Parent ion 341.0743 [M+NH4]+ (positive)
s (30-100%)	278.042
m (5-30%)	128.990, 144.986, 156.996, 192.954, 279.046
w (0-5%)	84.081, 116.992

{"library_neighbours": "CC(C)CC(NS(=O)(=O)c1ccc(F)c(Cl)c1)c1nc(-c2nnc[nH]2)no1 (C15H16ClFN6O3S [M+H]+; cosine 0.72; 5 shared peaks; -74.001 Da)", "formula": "C12H15ClFNO4S", "groups": "carboxylic acid, sulfonamide, benzene ring, aryl fluoride, aryl chloride", "smiles": "CC(C)(C)C(NS(=O)(=O)c1ccc(F)cc1Cl)C(=O)O", "instrument": "Bruker timsTOF Pro 2", "collision_energy": "20/40/60 eV combined", "ccs": "173.7"}
